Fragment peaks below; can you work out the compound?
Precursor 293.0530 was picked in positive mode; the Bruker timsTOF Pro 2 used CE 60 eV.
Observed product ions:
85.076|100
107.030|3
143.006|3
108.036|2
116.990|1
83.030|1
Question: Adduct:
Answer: [M+H]+
Question: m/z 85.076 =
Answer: C4H9N2+
Question: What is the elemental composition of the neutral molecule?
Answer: C11H14ClFN2O2S
Question: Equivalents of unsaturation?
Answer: 5
Question: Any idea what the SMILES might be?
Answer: Cc1cc(S(=O)(=O)N2CCNCC2)c(Cl)cc1F
